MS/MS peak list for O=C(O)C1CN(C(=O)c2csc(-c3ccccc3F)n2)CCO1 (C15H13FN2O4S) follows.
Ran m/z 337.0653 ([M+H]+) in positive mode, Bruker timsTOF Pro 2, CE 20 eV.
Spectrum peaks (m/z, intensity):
tall: m/z 206.008 [C10H5FNOS+] 291.060 [C14H12FN2O2S+] 337.066 [C15H14FN2O4S+]
medium: m/z 86.061 [C4H8NO+] 224.018
